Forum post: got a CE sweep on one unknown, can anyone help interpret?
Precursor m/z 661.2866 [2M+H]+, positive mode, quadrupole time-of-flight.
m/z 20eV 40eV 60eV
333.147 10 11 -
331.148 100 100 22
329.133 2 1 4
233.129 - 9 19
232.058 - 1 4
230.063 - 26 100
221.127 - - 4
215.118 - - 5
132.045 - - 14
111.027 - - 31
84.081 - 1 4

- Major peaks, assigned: 233.129 C13H17N2O2+, 230.063 C13H12NOS+, 132.045 C8H6NO+, 111.027 C6H7S+
- what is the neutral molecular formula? C18H22N2O2S
- Enter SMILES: Cc1ccc(CNc2cccc(C(=O)N3CCCC(O)C3)c2)s1
